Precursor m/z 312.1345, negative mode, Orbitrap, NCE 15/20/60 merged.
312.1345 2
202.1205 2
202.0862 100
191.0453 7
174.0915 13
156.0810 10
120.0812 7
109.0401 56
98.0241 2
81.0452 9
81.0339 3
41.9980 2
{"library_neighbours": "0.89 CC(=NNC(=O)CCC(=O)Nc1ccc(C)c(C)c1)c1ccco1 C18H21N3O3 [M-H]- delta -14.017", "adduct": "[M-H]-", "candidate_formulas": "C12H28ClN3S2 (+1.5 ppm), C17H19N3O3 (-2.8 ppm), C9H21ClFN7O2 (-3.7 ppm); 17 CHNOPSFCl formulas within 5 ppm", "formula": "C17H19N3O3", "fragments": "202.0862 C12H12NO2-; 174.0915 C11H12NO-; 156.0810 C11H10N-; 109.0401 C5H5N2O-; 81.0452 C4H5N2-", "diagnostic_ions": "41.9980 = cyanate", "smiles": "Cc1ccc(NC(=O)CCC(=O)NN=Cc2ccco2)c(C)c1"}
